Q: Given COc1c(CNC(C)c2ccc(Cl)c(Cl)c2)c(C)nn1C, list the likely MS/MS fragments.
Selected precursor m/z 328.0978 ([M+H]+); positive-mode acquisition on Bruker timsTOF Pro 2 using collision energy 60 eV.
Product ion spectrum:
mz,intensity,formula
96.069,13,C5H8N2+
102.047,10,C8H6+
109.040,10,C5H5N2O+
111.056,13,C5H7N2O+
112.064,14,C5H8N2O+
123.055,9,C6H7N2O+
124.064,100,
127.087,9,C6H11N2O+
Ion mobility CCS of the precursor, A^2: 164.3
